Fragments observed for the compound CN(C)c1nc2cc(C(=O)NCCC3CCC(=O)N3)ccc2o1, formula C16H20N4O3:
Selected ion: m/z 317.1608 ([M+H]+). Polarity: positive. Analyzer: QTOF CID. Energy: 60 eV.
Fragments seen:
- big peaks (>30%): 133.0764 [C8H9N2+] / 161.0714 [C9H9N2O+]
- mid-size peaks (5-30%): 118.0531 [C7H6N2+] / 132.0446 [C8H6NO+] / 146.0480 [C8H6N2O+]
- small peaks (<5%): 91.0182 / 189.0664 [C10H9N2O2+]
CCS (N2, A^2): 170.6
